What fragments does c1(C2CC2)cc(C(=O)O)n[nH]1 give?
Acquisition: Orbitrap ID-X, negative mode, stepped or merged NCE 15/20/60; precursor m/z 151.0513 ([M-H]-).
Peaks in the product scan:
40.019:18 65.014:18 66.034:6 107.061:100 151.051:20
